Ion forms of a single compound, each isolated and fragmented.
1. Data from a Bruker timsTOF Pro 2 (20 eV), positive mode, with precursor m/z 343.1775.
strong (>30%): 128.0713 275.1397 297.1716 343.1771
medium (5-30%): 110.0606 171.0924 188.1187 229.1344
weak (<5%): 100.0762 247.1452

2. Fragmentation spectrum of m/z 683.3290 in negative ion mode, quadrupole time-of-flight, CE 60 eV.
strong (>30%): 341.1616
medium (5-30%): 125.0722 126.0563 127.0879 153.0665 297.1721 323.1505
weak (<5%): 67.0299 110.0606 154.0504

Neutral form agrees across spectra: 342.1702 from 343.1775 as [M+H]+, 342.1681 from 683.3290 as [2M-H]-.
FORMULA: C18H22N4O3
FRAGMENTS: from the [2M-H]- precursor, 341.1616 C18H21N4O3-; 297.1721 C17H21N4O-; 153.0665 C7H9N2O2-; 127.0879 C6H11N2O-; 126.0563 C6H8NO2-
SMILES: O=C(CN1CCCC1C(=O)O)NCc1ccccc1Cn1cccn1
NAME: 1-{[({2-[(1H-pyrazol-1-yl)methyl]phenyl}methyl)carbamoyl]methyl}pyrrolidine-2-carboxylic acid
